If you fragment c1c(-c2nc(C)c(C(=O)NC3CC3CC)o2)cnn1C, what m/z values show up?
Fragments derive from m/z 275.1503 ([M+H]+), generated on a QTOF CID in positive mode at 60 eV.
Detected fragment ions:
MAJOR: 108.057	109.040
MODERATE: 95.061	134.072	123.056	93.045	81.045	107.061	120.057	164.083
MINOR: 122.048	82.029
CCS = 172.9
